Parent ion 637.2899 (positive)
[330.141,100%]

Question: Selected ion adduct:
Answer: [2M+Na]+
Question: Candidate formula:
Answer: C13H20F3N3O2
Question: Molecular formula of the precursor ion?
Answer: C26H40F6N6NaO4+
Question: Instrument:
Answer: Bruker timsTOF Pro 2
Question: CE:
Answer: 20 eV
Question: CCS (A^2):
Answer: 227.7
